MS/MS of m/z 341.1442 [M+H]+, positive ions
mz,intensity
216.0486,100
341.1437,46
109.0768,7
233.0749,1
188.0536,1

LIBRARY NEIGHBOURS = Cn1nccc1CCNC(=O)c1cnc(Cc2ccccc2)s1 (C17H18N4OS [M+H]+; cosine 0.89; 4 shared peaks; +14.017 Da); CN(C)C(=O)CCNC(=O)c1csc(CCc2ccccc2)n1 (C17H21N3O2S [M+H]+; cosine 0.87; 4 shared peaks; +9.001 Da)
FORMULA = C18H20N4OS
FRAGMENTS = 216.0486 C12H10NOS+; 109.0768 C6H9N2+
GROUPS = amide; benzene ring; pyrazole; thiazole
SMILES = C(Cc1ccnn1C)NC(=O)c1sc(Cc2ccccc2)nc1C
INSTRUMENT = Bruker timsTOF Pro 2
COLLISION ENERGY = 20 eV
CCS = 185.3
